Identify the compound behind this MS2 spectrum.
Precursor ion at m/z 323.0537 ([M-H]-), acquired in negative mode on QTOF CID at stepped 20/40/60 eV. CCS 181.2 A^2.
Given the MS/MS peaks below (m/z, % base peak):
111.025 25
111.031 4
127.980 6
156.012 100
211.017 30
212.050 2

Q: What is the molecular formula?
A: C14H16N2O3S2
Q: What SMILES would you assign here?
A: CCOC(=O)c1csc(CNC(=O)c2sccc2CC)n1
